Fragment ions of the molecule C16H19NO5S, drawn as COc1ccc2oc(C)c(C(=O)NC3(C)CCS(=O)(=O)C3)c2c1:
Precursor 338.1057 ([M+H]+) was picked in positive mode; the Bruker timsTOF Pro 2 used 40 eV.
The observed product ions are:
(133.066,3) C9H9O+
(161.060,6) C10H9O2+
(174.032,8)
(189.055,100) C11H9O3+
CCS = 176.9
